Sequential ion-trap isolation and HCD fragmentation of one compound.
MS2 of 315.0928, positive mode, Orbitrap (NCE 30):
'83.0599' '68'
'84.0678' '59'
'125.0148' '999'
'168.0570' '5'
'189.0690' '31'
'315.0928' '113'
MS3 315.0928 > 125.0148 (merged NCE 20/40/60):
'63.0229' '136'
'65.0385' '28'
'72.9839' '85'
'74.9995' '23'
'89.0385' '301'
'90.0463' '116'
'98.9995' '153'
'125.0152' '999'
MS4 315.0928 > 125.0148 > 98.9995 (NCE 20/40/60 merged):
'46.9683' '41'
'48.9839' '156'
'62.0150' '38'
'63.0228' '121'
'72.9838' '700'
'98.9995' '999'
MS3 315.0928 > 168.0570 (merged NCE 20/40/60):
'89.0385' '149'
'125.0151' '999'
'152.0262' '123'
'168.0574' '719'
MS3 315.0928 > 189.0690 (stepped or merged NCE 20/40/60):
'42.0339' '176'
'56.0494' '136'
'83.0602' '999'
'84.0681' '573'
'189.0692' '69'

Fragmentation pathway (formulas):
C14H20ClN2O2S+ -(C7H14N2O2S)-> C7H6Cl+ -(C2H2)-> C5H4Cl+
C14H20ClN2O2S+ -(C5H9NO2S)-> C9H11ClN+
C14H20ClN2O2S+ -(C7H7Cl)-> C7H13N2O2S+
1. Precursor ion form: [M+H]+
2. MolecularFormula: C14H19ClN2O2S
3. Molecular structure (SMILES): O=S(=O)(C1CC1)N1CCN(Cc2ccc(Cl)cc2)CC1
